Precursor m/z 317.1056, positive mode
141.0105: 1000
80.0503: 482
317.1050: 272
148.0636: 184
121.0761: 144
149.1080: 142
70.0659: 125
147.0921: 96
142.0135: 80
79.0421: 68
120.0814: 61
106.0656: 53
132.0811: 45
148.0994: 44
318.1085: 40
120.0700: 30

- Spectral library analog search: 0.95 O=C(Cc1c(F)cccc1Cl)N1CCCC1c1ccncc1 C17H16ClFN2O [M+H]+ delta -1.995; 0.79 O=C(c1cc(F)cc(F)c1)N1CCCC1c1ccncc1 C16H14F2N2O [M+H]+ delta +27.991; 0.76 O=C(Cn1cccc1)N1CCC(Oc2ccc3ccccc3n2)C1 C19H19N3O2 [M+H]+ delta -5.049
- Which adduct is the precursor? [M+H]+
- Anyone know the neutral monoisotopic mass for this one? 316.0979
- Molecular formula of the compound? C17H17ClN2O2
- Fragment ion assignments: 149.1080 C9H13N2+; 148.0636 C8H8N2O+; 147.0921 C9H11N2+; 141.0105 C7H6ClO+; 121.0761 C7H9N2+; 80.0503 C5H6N+; 79.0421 C5H5N+; 70.0659 C4H8N+
- Proposed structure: N1(C(=O)Cc2ccc(O)cc2Cl)CCCC1c1ccncc1
- Which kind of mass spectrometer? Bruker timsTOF Pro 2
- Which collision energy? 40 eV
- CCS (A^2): 175.2
